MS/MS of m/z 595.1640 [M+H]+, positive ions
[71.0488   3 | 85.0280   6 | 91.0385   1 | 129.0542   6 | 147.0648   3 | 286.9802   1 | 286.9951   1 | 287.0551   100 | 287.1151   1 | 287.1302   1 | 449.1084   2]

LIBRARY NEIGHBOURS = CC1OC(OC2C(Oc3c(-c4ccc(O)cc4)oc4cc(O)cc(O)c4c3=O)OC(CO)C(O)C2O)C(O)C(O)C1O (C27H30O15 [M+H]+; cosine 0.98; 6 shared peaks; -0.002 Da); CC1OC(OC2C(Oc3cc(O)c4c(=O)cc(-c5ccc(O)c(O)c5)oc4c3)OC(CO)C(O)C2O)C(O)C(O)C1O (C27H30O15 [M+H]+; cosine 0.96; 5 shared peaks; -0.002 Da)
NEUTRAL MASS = 594.1585
FORMULA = C27H30O15
FRAGMENTS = 287.0551 C15H11O6+; 129.0542 C6H9O3+; 85.0280 C4H5O2+
SMILES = c1(O)cc(O)cc2oc(-c3ccc(O)cc3)c(OC3OC(COC4OC(C)C(O)C(O)C4O)C(O)C(O)C3O)c(=O)c12
NAME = Kaempferol 3-robinobioside
REPORTED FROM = Ginkgo biloba, Camellia sinensis, Prunus avium, Morinda morindoides and 134 more
INSTRUMENT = Orbitrap ID-X
COLLISION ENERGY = 20% (normalized)
